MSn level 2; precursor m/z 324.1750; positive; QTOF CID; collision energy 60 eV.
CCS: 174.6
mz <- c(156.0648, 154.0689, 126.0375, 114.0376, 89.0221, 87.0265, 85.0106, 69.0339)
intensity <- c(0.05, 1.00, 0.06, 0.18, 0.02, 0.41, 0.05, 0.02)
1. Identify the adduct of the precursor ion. [M+H]+
2. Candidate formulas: C14H30NO3PS (-2.1 ppm), C16H25N3O2S (+3.0 ppm), C15H27ClFNO3 (+4.3 ppm), C11H26ClN7S (+5.7 ppm), C18H26ClNO2 (+7.8 ppm); 28 CHNOPSFCl formulas within 10 ppm
3. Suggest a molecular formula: C16H25N3O2S
4. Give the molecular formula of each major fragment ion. 154.0689 C8H12NS+, 114.0376 C5H8NS+
5. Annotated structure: Cc1nc(C(C)(C)NC(=O)CCCNC(=O)C2CC2)sc1C
